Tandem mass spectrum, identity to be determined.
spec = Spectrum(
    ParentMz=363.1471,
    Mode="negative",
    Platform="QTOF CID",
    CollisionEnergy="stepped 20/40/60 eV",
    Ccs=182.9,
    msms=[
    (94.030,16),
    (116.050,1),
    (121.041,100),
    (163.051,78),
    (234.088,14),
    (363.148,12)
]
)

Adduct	[M-H]-
Formula	C20H20N4O3
Smiles	CCN(Cc1ccc2[nH]ccc2c1)C(=O)Nc1ccc2c(c1)NC(=O)CO2
